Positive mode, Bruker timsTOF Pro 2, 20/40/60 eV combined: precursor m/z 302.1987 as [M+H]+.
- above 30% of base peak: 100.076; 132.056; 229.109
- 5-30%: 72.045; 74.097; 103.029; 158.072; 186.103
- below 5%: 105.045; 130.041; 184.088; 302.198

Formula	C16H23N5O
Smiles	C(#N)c1ccc(N2CCC(NC(=O)N(CC)CC)CC2)nc1
